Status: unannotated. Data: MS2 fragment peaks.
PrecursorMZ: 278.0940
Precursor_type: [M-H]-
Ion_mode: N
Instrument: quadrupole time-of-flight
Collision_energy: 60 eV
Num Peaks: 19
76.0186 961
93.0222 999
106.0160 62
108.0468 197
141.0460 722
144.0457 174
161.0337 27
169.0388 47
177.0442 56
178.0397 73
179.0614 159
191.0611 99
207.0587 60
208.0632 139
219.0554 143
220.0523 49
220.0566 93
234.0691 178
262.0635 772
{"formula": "C16H13N3O2", "name": "N-(isoquinolin-4-yl)-6-methoxypyridine-3-carboxamide", "smiles": "n1cc(NC(=O)c2ccc(OC)nc2)c2ccccc2c1"}
